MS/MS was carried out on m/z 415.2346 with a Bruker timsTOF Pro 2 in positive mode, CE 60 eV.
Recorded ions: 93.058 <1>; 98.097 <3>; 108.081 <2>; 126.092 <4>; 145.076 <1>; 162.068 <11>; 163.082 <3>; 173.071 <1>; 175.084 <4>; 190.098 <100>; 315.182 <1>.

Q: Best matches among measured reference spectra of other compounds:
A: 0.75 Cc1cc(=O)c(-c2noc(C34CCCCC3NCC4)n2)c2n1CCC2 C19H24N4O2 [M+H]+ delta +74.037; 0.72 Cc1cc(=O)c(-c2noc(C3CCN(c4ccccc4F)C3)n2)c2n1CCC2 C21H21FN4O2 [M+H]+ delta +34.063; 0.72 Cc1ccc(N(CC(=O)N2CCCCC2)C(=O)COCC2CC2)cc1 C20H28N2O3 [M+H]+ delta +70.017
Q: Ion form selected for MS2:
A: [M+H]+
Q: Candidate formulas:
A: C19H31FN4O5 (-1.3 ppm), C22H30N4O4 (+1.5 ppm), C19H31F5N2O2 (-7.8 ppm); 82 CHNOPSFCl formulas within 10 ppm
Q: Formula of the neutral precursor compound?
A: C22H30N4O4
Q: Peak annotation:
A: 190.098 C10H12N3O+, 162.068 C8H8N3O+, 126.092 C7H12NO+, 98.097 C6H12N+
Q: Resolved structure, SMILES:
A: Cc1cc(=O)c(-c2noc(C3CCN(C(=O)OC(C)(C)C)C(C)C3)n2)c2n1CCC2
